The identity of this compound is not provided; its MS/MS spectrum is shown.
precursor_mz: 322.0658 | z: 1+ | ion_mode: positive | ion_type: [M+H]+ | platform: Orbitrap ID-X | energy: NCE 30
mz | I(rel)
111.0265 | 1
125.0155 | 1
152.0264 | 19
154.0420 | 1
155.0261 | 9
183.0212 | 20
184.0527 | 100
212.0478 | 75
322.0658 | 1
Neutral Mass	321.0590
Precursor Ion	C16H17ClNO2S+
Fragments	212.0478 C10H11ClNO2+; 184.0527 C9H11ClNO+; 183.0212 C9H8ClO2+; 155.0261 C8H8ClO+; 152.0264 C8H7ClN+
Formula	C16H16ClNO2S
Rdbe	9
Smiles	COC(=O)C(c1ccccc1Cl)N1CCc2sccc2C1
Name	clopidogrel
